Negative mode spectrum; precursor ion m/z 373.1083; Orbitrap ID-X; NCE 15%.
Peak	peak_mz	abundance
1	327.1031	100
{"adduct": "[M+HCOO]-", "formula": "C15H16N6OS", "fragments": "327.1031 C15H15N6OS-", "neutral_losses": "CH2O2 (formic acid from the adduct) to 327.1031", "smiles": "Cc1cc(C(=O)NC2CN(c3ncnc4ccsc34)C2)n(C)n1"}
